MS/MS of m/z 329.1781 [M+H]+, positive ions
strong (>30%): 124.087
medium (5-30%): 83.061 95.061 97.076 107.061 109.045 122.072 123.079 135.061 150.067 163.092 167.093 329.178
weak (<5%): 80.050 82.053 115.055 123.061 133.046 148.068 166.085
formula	C18H21FN4O
fragments	163.092 C11H12F+; 150.067 C7H8N3O+; 124.087 C6H10N3+
smiles	Cc1nccc(CNC(=O)NC2c3cccc(F)c3CCC2C)n1
instrument	Bruker timsTOF Pro 2
collision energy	stepped 20/40/60 eV
ccs	183.9
